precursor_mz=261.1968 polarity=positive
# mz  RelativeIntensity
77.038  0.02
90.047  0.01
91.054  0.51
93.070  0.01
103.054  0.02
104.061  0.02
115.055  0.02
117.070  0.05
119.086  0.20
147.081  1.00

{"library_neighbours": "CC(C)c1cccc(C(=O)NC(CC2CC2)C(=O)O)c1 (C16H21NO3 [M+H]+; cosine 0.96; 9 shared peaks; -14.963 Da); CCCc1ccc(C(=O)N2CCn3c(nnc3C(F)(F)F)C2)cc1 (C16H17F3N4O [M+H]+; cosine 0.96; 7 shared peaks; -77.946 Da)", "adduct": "[M+H]+", "candidate_formulas": "C13H25FN2O2 (-1.9 ppm), C16H24N2O (+2.5 ppm), C14H29O2P (-3.8 ppm), C15H29ClO (-4.5 ppm), C9H21FN8 (+8.5 ppm)", "formula": "C16H24N2O", "fragments": "147.081 C10H11O+, 119.086 C9H11+, 117.070 C9H9+, 91.054 C7H7+", "diagnostic_ions": "91.054 = benzyl/tropylium", "smiles": "CC1CC(N)CCN1C(=O)c1ccc(CCC)cc1", "name": "2-methyl-1-(4-propylbenzoyl)piperidin-4-amine", "instrument": "Bruker timsTOF Pro 2", "collision_energy": "40 eV", "ccs": "165.9"}
